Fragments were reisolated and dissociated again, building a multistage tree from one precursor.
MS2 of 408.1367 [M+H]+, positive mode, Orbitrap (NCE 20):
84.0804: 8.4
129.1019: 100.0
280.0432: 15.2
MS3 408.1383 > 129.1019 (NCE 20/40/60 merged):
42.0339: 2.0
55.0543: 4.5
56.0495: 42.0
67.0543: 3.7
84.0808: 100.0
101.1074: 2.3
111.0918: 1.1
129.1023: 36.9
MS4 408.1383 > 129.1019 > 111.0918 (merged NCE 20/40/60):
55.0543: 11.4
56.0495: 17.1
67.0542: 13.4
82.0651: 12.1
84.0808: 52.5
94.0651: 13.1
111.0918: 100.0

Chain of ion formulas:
C22H22N3O3S+ -(C16H9NO2S)-> C6H13N2O+ -(H2O)-> C6H11N2+
1. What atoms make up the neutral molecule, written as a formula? C22H21N3O3S
2. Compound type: Benzothiophenes / 1-benzothiophenes
3. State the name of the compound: ANA-12
4. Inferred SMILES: O=C(Nc1ccccc1C(=O)NC1CCCCNC1=O)c1cc2ccccc2s1
